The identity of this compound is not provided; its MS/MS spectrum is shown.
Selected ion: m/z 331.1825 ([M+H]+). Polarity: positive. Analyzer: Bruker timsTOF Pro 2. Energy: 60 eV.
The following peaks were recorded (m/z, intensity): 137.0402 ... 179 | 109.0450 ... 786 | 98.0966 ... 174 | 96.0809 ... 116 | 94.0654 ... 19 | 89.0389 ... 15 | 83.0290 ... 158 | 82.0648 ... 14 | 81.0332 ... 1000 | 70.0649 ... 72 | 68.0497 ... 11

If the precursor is [M+H]+, then M = 331.1825 - 1.0073 = 330.1752 Da.
We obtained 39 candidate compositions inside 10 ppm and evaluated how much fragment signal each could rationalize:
C16H24F2N2O3 -0.8 ppm, 100%
C19H23FN2O2 +2.6 ppm, 100%
C14H24ClFN6 +5.2 ppm, 100%
C12H20F2N8O +7.3 ppm, 100%
C16H27FN2O2S -7.6 ppm, 100%
Equally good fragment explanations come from C19H23FN2O2 and C16H24F2N2O3. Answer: C19H23FN2O2, with +2.6 ppm error and RDBE 9.
Fragment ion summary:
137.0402 C8H6FO+, loss of C11H18N2O
109.0450 C7H6F+, loss of C12H18N2O2; fluorobenzyl
98.0966 C6H12N+, loss of C13H12FNO2
96.0809 C6H10N+, loss of C13H14FNO2
81.0332 C5H5O+, loss of C14H19FN2O
Best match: c1(CN(C(=O)c2cc(F)ccc2C)C2CCN(C)CC2)ccco1 [C19H23FN2O2]
